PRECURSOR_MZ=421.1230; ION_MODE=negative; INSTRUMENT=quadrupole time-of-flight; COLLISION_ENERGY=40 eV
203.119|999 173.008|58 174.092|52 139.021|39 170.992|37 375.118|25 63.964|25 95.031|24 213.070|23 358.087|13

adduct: [M+HCOO]-
neutral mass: 376.1257
candidate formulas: C20H22FO4P (+2.2 ppm), C19H21FN2O3S (-2.4 ppm), C13H17N10O2P (-6.8 ppm), C11H17F5N6O3 (-9.1 ppm); 132 CHNOPSFCl formulas within 10 ppm
formula: C19H21FN2O3S
rdbe: 10
smiles: O=C(NC1CCN(S(=O)(=O)Cc2ccc(F)cc2)CC1)c1ccccc1
